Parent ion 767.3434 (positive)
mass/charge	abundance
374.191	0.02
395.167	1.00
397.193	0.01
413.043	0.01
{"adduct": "[2M+Na]+", "neutral_mass": "372.1773", "formula": "C17H23F3N4O2", "instrument": "Bruker timsTOF Pro 2", "collision_energy": "20 eV", "ccs": "254.5"}
